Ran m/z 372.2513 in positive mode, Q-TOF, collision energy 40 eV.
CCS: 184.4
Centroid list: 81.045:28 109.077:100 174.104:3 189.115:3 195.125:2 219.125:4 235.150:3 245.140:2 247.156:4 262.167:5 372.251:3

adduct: [M+H]+
candidate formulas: C19H29N7O (+1.8 ppm), C17H34N5O2P (-2.7 ppm), C13H34ClN7O3 (+7.7 ppm), C18H36F3NOS (-7.9 ppm), C12H34N7O4P (+8.2 ppm); 26 CHNOPSFCl formulas within 10 ppm
formula: C19H29N7O
smiles: CCn1nccc1CNC1CCN(c2nc(C(=O)N(C)C)nc(C)c2C)C1
name: 4-[(3R)-3-{[(1-ethyl-1H-pyrazol-5-yl)methyl]amino}pyrrolidin-1-yl]-N,N,5,6-tetramethylpyrimidine-2-carboxamide
